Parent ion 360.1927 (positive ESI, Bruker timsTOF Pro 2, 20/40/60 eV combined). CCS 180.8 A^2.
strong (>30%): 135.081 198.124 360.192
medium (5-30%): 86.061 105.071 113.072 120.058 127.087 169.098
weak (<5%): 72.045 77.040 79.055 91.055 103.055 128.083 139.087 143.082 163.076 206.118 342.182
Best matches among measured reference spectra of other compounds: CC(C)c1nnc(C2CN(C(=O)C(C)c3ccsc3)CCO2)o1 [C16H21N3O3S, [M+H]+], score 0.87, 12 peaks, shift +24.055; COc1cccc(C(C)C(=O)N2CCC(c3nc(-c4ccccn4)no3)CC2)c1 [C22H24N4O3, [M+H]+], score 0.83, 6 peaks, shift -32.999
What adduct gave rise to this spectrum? [M+H]+
Theoretical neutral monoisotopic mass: 359.1845
Predicted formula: C19H25N3O4
Proposed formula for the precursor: C19H26N3O4+
Neutral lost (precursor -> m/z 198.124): C10H10O2
Substructure-indicative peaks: 77.040 = phenyl
Predicted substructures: amide; methoxy; benzene ring; morpholine
Q: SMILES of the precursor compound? COc1cc(CC(=O)N2CCOC(c3nnc(C(C)C)o3)C2)ccc1C
Molecule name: 2-(3-methoxy-4-methylphenyl)-1-{2-[5-(propan-2-yl)-1,3,4-oxadiazol-2-yl]morpholin-4-yl}ethan-1-one
